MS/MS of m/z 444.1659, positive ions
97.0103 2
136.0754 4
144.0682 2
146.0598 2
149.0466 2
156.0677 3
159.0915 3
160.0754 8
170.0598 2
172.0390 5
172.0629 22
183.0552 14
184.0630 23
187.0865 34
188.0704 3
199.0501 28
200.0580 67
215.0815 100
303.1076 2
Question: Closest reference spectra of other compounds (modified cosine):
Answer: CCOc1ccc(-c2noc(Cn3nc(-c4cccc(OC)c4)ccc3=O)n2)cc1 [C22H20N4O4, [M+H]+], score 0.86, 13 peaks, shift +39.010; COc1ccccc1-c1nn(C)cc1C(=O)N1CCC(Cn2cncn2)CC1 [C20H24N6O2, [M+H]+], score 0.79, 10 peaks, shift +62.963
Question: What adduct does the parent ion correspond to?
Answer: [M+H]+
Question: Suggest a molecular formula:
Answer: C24H21N5O4
Question: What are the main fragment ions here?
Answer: 215.0815 C12H11N2O2+, 199.0501 C11H7N2O2+, 187.0865 C11H11N2O+, 183.0552 C11H7N2O+, 172.0390 C10H6NO2+
Question: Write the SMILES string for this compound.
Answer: C(C(=O)Nc1ccccc1-c1ccc(=O)n(C)n1)n1nc(-c2ccccc2OC)ccc1=O
Question: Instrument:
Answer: Orbitrap ID-X
Question: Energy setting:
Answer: NCE 60%
